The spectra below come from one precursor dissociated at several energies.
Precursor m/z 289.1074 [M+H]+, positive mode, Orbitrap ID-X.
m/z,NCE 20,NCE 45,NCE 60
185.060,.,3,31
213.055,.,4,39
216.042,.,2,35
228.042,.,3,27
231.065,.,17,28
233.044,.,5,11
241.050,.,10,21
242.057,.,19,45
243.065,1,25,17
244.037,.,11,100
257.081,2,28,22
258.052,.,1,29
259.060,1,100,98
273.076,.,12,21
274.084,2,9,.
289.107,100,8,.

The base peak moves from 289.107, C16H17O5+, at the lowest energy to 244.037, C13H8O5+, at the highest.
Determine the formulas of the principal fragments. 273.076 C15H13O5+, 259.060 C14H11O5+, 258.052 C14H10O5+, 257.081 C15H13O4+, 244.037 C13H8O5+, 243.065 C14H11O4+, 242.057 C14H10O4+, 241.050 C14H9O4+. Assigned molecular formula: C16H16O5. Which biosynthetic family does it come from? Shikimates and Phenylpropanoids / Coumarins / Pyranocoumarins. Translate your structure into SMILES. c12oc(=O)ccc1c(OC)c1c(c2OC)OC(C)(C)C=C1. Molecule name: Racemosin.
